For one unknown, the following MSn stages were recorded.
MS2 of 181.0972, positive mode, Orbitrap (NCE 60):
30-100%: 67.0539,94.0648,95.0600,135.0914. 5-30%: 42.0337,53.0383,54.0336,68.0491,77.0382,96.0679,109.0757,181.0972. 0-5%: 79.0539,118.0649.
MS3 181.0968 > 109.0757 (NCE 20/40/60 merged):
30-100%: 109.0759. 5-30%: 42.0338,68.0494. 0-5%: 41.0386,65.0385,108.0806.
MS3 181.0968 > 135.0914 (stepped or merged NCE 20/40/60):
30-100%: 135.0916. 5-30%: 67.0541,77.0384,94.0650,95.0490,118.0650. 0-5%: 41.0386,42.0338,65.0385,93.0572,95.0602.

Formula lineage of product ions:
C9H13N2O2+ -(C3H4O2)-> C6H9N2+
C9H13N2O2+ -(CH2O2)-> C8H11N2+
adduct: [M+H]+
formula: C9H12N2O2
smiles: C1c2cnc(C)n2CCC1C(=O)O
